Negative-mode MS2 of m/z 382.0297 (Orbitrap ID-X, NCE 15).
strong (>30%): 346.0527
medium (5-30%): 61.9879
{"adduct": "[M+Cl]-", "formula": "C15H14ClN5OS", "neutral_losses": "ClH (hydrogen chloride) to 346.0527", "rdbe": "11", "groups": "amide, thioether, benzene ring, pyrimidine, aryl chloride", "smiles": "Cc1cc(C)n2nc(SCC(=O)Nc3ccc(Cl)cc3)nc2n1"}
